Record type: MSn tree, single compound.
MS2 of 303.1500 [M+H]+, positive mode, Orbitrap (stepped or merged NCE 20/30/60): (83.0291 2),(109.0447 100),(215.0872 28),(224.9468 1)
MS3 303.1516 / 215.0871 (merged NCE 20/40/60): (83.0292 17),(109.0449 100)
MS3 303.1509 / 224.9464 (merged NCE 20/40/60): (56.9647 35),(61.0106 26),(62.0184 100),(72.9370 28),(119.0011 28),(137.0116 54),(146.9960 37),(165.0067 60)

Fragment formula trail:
C17H20FN2O2+, minus C3H8N2O gives C14H12FO+
- So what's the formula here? C17H19FN2O2
- SMILES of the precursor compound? CC(NCc1ccc(OCc2cccc(F)c2)cc1)C(N)=O
- Can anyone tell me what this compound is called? Safinamide
